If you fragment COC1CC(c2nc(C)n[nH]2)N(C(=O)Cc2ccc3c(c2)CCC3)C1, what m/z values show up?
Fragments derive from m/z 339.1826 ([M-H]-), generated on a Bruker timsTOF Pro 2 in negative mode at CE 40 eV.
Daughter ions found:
[82.0407,18] C3H4N3-
[122.0722,6] C6H8N3-
[149.0833,42] C7H9N4-
[180.0947,2]
[181.1101,100] C8H13N4O-
Collision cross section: 194.1
